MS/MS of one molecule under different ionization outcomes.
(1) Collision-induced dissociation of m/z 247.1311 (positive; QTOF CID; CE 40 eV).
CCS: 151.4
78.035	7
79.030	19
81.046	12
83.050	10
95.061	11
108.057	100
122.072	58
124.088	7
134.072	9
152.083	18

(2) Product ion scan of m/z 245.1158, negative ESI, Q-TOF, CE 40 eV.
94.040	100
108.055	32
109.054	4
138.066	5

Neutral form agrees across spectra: 246.1238 from 247.1311 as [M+H]+, 246.1231 from 245.1158 as [M-H]-.
1. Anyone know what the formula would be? C11H14N6O
2. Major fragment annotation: from the [M+H]+ precursor, 152.083 C7H10N3O+, 122.072 C6H8N3+, 108.057 C5H6N3+, 81.046 C4H5N2+, 79.030 C4H3N2+
3. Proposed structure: n1ccncc1NCC1CCOC1c1ncn[nH]1
